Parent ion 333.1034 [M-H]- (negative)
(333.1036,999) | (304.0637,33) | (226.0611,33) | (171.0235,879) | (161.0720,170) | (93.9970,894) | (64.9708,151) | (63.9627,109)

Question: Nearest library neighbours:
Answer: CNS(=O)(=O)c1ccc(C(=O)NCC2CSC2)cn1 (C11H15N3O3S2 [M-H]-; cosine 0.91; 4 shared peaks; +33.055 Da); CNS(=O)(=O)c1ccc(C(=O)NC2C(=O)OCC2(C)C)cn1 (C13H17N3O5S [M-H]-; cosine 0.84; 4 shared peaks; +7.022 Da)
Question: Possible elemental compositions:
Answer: C12H19FN4O4S (-1.3 ppm), C15H18N4O3S (+2.1 ppm), C12H25ClF2N2S2 (-2.7 ppm), C17H16F2N2O3 (-6.7 ppm); 78 CHNOPSFCl formulas within 10 ppm
Question: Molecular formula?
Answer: C15H18N4O3S
Question: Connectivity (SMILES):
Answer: c1(S(=O)(=O)NC)ccc(C(=O)NC(CC)c2ccccn2)cn1
Question: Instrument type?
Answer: Bruker timsTOF Pro 2
Question: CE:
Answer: 20/40/60 eV combined
Question: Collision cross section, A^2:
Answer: 182.8
